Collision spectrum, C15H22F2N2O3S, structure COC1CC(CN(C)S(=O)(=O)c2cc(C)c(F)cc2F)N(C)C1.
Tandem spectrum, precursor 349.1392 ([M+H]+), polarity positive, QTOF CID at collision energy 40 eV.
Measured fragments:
'81.0584','9' '82.0662','12' '94.0661','12' '96.0819','43' '114.0921','17' '128.1076','100' '190.9982','13'
